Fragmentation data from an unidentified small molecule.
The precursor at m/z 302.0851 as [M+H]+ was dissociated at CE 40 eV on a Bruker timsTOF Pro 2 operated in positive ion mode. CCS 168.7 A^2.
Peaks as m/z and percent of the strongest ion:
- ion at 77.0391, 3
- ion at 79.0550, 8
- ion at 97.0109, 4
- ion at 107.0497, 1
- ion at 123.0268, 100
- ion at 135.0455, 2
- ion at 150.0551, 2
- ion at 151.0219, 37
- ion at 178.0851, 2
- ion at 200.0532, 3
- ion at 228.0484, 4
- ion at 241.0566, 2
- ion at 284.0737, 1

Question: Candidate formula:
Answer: C16H15NO3S
Question: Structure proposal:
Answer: Cc1ccc(C(=O)O)cc1NC(=O)c1sccc1C1CC1
